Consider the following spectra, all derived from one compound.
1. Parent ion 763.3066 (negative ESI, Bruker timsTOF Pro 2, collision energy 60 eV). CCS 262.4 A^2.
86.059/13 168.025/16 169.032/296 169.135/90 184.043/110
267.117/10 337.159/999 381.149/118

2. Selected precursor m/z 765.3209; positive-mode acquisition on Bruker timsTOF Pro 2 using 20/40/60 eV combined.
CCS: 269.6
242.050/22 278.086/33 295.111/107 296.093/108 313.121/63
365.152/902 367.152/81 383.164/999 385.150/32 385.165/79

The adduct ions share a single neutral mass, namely 382.1569 from 763.3066 as [2M-H]-; 382.1568 from 765.3209 as [2M+H]+.
1. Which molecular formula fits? C18H26N2O5S
2. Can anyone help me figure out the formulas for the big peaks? from the [2M-H]- precursor, 337.159 C17H25N2O3S-, 184.043 C8H10NO2S-, 169.135 C9H17N2O-, 169.032 C8H9O2S-
3. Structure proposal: CC(C)C(=O)NC1CCCN(S(=O)(=O)c2ccc(C)c(C(=O)O)c2C)C1
